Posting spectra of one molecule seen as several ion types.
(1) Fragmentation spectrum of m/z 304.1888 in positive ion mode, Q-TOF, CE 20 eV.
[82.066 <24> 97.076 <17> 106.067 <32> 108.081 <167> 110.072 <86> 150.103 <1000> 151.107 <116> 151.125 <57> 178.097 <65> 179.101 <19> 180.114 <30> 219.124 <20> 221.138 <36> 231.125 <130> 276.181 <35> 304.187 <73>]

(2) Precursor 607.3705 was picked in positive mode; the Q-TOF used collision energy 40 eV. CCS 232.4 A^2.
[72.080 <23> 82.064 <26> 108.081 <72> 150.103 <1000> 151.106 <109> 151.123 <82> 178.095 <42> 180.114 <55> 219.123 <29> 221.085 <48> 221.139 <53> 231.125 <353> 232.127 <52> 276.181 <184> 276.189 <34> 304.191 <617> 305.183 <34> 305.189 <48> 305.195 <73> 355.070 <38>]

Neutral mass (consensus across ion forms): 303.1815 from 304.1888 as [M+H]+; 303.1816 from 607.3705 as [2M+H]+
What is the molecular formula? C14H21N7O
Which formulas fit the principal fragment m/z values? from the [M+H]+ precursor, 178.097 C9H12N3O+; 150.103 C8H12N3+; 110.072 C5H8N3+
Please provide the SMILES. CCNCc1cn(C2CCCN(c3cnn(C)c3)C2=O)nn1
Molecule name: 3-{4-[(ethylamino)methyl]-1H-1,2,3-triazol-1-yl}-1-(1-methyl-1H-pyrazol-4-yl)piperidin-2-one
